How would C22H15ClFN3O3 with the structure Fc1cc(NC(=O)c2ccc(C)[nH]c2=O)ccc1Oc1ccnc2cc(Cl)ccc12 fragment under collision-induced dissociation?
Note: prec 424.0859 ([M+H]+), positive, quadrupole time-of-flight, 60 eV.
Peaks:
(127.044;6), (128.050;4) "C9H6N+", (163.019;68), (206.084;2), (241.053;3) "C14H10ClN2+", (269.048;4) "C15H10ClN2O+", (272.028;3) "C15H8ClFNO+", (289.055;100) "C15H11ClFN2O+"
Ion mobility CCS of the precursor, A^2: 207.4
